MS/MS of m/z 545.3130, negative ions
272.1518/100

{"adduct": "[2M-H]-", "neutral_mass": "273.1590", "formula": "C14H19N5O", "rdbe": "8", "instrument": "Bruker timsTOF Pro 2", "collision_energy": "40 eV", "ccs": "243.5"}
